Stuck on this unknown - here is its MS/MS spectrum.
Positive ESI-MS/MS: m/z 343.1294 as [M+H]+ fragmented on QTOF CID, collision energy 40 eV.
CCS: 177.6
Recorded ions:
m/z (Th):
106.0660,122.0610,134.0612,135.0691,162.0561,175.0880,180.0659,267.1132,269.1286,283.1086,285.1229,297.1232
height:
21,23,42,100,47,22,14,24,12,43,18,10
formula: C18H18N2O5
smiles: CN(C(=O)c1cc(C2CC2)[nH]c(=O)c1)c1ccc(OCC(=O)O)cc1
